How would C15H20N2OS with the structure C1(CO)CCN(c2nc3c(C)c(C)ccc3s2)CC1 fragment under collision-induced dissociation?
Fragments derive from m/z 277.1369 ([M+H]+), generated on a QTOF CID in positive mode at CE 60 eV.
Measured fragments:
mz_array = [91.055,130.066,137.043,148.023,149.031,162.038,163.041,164.052,176.050,179.065,189.050,190.070,191.065,203.066]
intensity_array = [0.08,0.10,0.12,0.33,0.20,0.26,0.41,1.00,0.11,0.12,0.06,0.13,0.55,0.08]
assignment = ["","","","C8H6NS+","C8H7NS+","C9H8NS+","","","","C9H11N2S+","C10H9N2S+","C11H12NS+","C10H11N2S+","C11H11N2S+"]
Collision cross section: 165.3
